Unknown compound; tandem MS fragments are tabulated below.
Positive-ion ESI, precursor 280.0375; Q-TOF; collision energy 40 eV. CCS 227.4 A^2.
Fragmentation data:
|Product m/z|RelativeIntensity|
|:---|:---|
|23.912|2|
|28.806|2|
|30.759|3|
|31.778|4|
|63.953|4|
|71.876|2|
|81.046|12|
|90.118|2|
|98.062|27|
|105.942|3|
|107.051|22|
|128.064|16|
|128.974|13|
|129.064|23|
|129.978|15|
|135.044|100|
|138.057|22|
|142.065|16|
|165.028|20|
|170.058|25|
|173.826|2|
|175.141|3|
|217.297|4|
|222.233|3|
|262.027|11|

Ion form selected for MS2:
[M+H]+
Which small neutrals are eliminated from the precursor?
H2O (water) to 262.027
Formula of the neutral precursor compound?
C13H10ClNO4
Does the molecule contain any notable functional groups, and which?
carboxylic acid; amide; benzene ring; furan; aryl chloride
SMILES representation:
O=C(O)c1cccc(CNC(=O)c2ccc(Cl)o2)c1
